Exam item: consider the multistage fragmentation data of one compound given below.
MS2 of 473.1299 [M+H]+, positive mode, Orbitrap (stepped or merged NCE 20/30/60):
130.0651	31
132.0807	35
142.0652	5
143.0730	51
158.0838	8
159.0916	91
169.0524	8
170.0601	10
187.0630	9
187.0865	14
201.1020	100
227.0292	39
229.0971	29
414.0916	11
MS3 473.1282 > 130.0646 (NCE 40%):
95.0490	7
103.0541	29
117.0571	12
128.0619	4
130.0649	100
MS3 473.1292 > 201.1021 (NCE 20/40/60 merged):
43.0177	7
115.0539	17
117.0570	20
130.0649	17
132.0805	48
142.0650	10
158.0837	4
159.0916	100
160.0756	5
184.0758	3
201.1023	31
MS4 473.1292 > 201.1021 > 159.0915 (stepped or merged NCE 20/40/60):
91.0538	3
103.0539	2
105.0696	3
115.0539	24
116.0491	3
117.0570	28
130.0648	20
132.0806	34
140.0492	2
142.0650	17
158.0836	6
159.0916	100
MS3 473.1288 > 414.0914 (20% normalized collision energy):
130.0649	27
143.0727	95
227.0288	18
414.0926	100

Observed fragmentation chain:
C22H19F6N2O3+ -(C13H11F6NO3)-> C9H8N+
C22H19F6N2O3+ -(C10H6F6O2)-> C12H13N2O+ -(C2H2O)-> C10H11N2+
C22H19F6N2O3+ -(C2H5NO)-> C20H14F6NO2+
Chemical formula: C22H18F6N2O3. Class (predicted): Organic acids and derivatives > Carboxylic acids and derivatives > Amino acids, peptides, and analogues. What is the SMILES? CC(=O)NC(Cc1c[nH]c2ccccc12)C(=O)OCc1cc(C(F)(F)F)cc(C(F)(F)F)c1.
